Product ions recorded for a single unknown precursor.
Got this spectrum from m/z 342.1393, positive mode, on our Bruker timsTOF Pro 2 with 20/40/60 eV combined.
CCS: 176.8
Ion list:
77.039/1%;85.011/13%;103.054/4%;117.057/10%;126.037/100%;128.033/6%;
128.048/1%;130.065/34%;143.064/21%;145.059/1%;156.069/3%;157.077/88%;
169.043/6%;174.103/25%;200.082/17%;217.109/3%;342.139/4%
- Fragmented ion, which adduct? [M+H]+
- Give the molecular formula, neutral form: C17H19N5OS
- List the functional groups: urea, benzene ring, pyrazole, thiazole
- Assigned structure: Cc1nc(C(C)NC(=O)NCc2ccccc2-n2cccn2)cs1
